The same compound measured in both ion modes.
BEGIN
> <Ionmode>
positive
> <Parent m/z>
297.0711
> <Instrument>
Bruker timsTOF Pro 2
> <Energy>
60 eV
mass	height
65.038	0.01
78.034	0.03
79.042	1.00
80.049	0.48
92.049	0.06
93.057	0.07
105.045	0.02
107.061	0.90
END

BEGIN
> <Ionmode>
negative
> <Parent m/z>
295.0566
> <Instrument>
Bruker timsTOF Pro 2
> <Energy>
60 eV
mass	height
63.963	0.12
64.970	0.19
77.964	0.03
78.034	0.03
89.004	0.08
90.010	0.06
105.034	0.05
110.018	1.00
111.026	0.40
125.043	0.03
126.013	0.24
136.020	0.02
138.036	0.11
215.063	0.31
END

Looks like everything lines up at 296.0638 from 297.0711 as [M+H]+; 296.0639 from 295.0566 as [M-H]- neutral.
- Suggest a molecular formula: C13H13FN2O3S
- Propose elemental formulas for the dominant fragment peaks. from the [M-H]- precursor, 111.026 C6H4FO-; 110.018 C6H3FO-; 89.004 C6HO-; 64.970 HO2S-; 63.963 O2S-
- Report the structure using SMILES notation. COc1cc(S(=O)(=O)NCc2cccnc2)ccc1F
- Compound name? 4-fluoro-3-methoxy-N-[(pyridin-3-yl)methyl]benzene-1-sulfonamide
